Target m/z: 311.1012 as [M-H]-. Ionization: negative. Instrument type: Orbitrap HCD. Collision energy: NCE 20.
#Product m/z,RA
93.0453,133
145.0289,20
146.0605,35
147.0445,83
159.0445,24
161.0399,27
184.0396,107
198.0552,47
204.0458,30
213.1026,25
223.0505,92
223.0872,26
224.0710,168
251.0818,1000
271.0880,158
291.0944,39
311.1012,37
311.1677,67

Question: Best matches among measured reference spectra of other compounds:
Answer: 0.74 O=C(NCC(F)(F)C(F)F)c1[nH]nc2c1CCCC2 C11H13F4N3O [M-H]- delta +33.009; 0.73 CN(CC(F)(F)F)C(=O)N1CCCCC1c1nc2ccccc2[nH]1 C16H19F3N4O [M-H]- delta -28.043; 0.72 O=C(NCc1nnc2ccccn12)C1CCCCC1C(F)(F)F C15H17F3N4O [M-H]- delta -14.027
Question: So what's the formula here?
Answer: C15H15F3N2O2
Question: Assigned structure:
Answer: N#CCCCNC(=O)C1Cc2ccccc2OC1C(F)(F)F
